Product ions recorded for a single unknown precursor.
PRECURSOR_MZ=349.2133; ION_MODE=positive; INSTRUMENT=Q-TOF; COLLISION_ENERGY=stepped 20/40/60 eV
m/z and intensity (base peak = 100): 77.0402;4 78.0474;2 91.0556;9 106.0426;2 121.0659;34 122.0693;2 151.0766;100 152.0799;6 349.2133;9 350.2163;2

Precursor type [M+H]+; M(neutral) = 349.2133 - 1.0073 = 348.2060 Da.
Entry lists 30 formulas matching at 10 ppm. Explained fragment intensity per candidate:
C12H28N8O2S +1.2 ppm, 99%
C19H28N2O4 +3.2 ppm, 99%
C13H29N6O3P +6.2 ppm, 99%
C14H26F2N6O2 -7.2 ppm, 99%
C12H25FN8O3 +7.6 ppm, 99%
Coverage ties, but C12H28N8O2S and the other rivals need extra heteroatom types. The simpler C19H28N2O4 is right (+3.2 ppm; RDBE 7).
Can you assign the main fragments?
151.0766 C9H11O2+, loss of C10H18N2O2
121.0659 C8H9O+, loss of C11H20N2O3; methoxybenzyl
91.0556 C7H7+, loss of C12H22N2O4; benzyl/tropylium
77.0402 C6H5+, loss of C13H24N2O4; phenyl
Bond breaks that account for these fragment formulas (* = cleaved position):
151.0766 *Cc1ccc(OC)cc1OC
It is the C19H28N2O4 compound drawn as COc1ccc(CN2CC(OC)CC2C(=O)N2CCCC2)c(OC)c1.
